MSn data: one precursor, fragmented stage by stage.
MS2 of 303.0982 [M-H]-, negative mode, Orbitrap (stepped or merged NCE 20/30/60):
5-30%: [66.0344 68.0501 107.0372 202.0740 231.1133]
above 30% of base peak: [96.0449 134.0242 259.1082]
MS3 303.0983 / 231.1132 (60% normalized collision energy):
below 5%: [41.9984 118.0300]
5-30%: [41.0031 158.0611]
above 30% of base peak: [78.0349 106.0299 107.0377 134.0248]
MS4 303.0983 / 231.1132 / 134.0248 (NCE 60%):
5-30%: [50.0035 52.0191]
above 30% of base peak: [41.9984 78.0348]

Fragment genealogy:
C15H15N2O5-, minus C2O3 gives C13H15N2O2-, minus C6H11N gives C7H4NO2-
Which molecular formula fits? C15H16N2O5. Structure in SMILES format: CCOc1ccc(NC(=O)CCc2ocnc2C(=O)O)cc1.
